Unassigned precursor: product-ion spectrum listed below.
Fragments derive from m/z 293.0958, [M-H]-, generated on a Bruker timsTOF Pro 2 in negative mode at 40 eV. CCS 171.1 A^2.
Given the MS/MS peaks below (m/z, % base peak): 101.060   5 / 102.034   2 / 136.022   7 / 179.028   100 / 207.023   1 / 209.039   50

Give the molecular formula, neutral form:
C14H18N2O3S
Proposed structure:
CCCCC(=O)OCc1nc2sc(C)c(C)c2c(=O)[nH]1
